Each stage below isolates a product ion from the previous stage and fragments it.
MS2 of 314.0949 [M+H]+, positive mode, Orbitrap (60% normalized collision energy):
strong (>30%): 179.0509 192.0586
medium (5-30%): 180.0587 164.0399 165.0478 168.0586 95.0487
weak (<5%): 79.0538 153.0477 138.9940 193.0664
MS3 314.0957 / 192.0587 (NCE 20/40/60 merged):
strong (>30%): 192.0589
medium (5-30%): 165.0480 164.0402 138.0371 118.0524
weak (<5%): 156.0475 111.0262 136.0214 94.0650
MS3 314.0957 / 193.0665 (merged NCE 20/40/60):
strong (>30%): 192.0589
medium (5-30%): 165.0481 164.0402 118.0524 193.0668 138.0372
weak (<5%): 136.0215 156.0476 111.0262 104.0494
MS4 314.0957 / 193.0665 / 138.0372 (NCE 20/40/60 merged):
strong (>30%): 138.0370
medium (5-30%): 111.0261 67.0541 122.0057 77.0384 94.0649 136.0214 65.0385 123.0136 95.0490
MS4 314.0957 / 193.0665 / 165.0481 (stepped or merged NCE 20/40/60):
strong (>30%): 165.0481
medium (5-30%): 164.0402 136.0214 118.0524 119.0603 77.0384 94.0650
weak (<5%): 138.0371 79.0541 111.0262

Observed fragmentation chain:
C16H16N3O2S+, minus C7H6O2 gives C9H10N3S+
C16H16N3O2S+, minus C7H5O2 gives C9H11N3S+, minus CH2N gives C8H9N2S+
1. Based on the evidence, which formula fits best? C16H15N3O2S
2. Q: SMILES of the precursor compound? c1ccccc1OCC(=O)Nc1nc2nc(C)cc(C)c2s1
